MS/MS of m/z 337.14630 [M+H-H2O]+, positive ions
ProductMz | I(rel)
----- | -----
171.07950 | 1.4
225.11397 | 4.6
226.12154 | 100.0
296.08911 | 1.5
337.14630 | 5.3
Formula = C19H19FN4O2
Fragments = 225.11397 C13H13N4+
Smiles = CCc1nc(-c2ccccc2NC(=O)C(C)Oc2ccccc2F)n[nH]1
Name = N-[2-(3-ethyl-1H-1,2,4-triazol-5-yl)phenyl]-2-(2-fluorophenoxy)propanamide
Instrument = Orbitrap ID-X
Collision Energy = NCE 20
